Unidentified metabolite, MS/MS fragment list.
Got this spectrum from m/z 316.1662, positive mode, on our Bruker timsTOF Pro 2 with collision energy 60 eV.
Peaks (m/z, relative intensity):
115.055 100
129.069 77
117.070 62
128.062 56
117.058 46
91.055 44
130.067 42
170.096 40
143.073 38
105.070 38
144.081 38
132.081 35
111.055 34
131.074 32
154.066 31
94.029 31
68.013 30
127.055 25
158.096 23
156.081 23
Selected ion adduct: [M+H]+. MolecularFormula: C17H21N3O3. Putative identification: 2-(methoxymethyl)-6-[2-(2-methylphenyl)morpholin-4-yl]pyrimidin-4-ol. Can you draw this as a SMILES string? COCc1nc(O)cc(N2CCOC(c3ccccc3C)C2)n1.
